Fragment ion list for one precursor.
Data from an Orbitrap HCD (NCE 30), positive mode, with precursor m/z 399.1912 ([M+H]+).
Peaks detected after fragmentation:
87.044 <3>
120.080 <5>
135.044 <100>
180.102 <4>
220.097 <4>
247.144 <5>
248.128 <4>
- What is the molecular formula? C22H26N2O5
- Output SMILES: COC(=O)C(Cc1ccccc1)NC(=O)CCCNC(=O)c1cccc(OC)c1
